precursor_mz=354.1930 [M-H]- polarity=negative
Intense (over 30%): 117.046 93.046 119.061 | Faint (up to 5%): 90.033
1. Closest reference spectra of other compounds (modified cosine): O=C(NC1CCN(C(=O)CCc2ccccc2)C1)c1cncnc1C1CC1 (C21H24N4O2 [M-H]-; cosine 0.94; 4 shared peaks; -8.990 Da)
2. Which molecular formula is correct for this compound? C19H25N5O2
3. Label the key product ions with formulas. 119.061 C7H7N2-; 117.046 C7H5N2-; 93.046 C5H5N2-
4. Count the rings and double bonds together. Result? 10
5. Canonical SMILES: Cc1nn(C)c(C)c1C1OCCC1CNC(=O)c1cncnc1C1CC1
6. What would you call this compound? 4-cyclopropyl-N-{[(2S,3R)-2-(1,3,5-trimethyl-1H-pyrazol-4-yl)oxolan-3-yl]methyl}pyrimidine-5-carboxamide
7. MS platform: Bruker timsTOF Pro 2
8. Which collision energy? 60 eV
9. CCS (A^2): 189.7
